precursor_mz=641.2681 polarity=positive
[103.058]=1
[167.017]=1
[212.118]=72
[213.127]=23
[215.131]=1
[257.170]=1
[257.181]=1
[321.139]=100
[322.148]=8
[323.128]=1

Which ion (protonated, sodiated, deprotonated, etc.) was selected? [2M+H]+. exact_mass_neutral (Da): 320.1307. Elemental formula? C15H20N4O2S. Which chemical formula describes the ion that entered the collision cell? C30H41N8O4S2+. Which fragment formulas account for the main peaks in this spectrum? 212.118 C13H14N3+. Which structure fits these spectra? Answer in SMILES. Cc1cncnc1NCc1ccc(CS(=O)(=O)N(C)C)cc1. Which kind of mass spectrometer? Bruker timsTOF Pro 2. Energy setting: 20/40/60 eV combined. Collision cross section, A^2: 241.5.
